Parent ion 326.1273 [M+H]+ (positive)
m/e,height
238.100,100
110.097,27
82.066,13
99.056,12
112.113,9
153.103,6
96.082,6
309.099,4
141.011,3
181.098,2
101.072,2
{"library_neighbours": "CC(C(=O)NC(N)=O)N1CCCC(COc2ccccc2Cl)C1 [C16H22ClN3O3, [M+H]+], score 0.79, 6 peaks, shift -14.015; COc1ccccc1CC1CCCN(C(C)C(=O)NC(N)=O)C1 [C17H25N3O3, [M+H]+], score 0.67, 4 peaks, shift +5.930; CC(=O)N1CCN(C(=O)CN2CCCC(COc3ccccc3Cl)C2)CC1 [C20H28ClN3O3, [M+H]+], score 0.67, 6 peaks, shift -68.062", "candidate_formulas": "C15H20ClN3O3 (+2.2 ppm), C10H20FN5O4S (-6.1 ppm), C11H24N3O4PS (-7.7 ppm), C8H16F5N5O3 (+8.3 ppm); 46 CHNOPSFCl formulas within 10 ppm", "formula": "C15H20ClN3O3", "neutral_losses": "H3N (ammonia) to 309.099", "smiles": "c1ccc(OCC2CCCN(CC(=O)NC(N)=O)C2)c(Cl)c1", "instrument": "Bruker timsTOF Pro 2", "collision_energy": "40 eV", "ccs": "177.7"}
